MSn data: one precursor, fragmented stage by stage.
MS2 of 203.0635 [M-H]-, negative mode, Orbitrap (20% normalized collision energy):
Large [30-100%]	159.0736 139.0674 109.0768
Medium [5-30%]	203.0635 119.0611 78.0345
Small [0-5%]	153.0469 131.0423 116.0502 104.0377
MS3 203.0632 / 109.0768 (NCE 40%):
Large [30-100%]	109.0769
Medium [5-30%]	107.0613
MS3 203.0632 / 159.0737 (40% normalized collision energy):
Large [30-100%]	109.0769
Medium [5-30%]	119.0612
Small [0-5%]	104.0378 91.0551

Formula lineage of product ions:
C8H9F2N2O2-, minus C2F2O2 gives C6H9N2-
C8H9F2N2O2-, minus CO2 gives C7H9F2N2-
1. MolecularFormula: C8H10F2N2O2
2. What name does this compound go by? 2-[1-(difluoromethyl)-3,5-dimethyl-1H-pyrazol-4-yl]acetic acid
3. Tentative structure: Cc1nn(C(F)F)c(C)c1CC(=O)O
